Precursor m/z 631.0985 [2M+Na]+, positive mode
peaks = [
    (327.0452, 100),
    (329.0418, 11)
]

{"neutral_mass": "304.0551", "formula": "C11H16N2O4S2", "precursor_ion": "C22H32N4NaO8S4+", "instrument": "Bruker timsTOF Pro 2", "collision_energy": "20 eV", "ccs": "247.5"}
